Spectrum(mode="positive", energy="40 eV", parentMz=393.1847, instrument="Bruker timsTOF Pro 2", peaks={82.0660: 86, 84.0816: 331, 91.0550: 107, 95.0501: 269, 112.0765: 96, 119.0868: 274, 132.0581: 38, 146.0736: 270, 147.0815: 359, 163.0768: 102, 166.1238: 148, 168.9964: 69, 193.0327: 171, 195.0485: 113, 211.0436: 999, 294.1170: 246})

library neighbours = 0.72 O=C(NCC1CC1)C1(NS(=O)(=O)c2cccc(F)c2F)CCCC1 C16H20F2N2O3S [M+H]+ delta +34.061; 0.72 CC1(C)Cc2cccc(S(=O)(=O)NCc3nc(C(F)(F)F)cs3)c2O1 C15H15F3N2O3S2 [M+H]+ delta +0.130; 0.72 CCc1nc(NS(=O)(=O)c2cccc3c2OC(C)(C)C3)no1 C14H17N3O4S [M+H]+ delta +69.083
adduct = [M+H]+
formula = C20H28N2O4S
diagnostic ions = 91.0550 = benzyl/tropylium
smiles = CC1(C)Cc2cccc(S(=O)(=O)NC3(C(=O)NCC4CC4)CCCC3)c2O1
name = N-(cyclopropylmethyl)-1-(2,2-dimethyl-2,3-dihydro-1-benzofuran-7-sulfonamido)cyclopentane-1-carboxamide
